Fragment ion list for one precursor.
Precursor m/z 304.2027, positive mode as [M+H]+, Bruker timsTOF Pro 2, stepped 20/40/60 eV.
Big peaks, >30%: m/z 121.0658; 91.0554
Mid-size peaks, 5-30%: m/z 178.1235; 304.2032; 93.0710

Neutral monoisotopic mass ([M+H]+): 304.2027 - 1.0073 = 303.1954 Da
Of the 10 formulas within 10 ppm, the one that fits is C17H25N3O2 (+2.5 ppm, RDBE 7).
So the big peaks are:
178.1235 C11H16NO+, loss of C6H10N2O
121.0658 C8H9O+, loss of C9H17N3O
93.0710 C7H9+, loss of C10H17N3O2
91.0554 C7H7+, loss of C10H19N3O2; benzyl/tropylium
Q: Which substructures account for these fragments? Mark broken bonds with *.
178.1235 *C(C)(C)NCc1ccccc1OC
121.0658 *Cc1ccccc1OC
93.0710 *Cc1ccccc1*
91.0554 *Cc1ccccc1*
Spectrum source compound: COc1ccccc1CNC(C)(C)c1noc(C(C)(C)C)n1, C17H25N3O2.
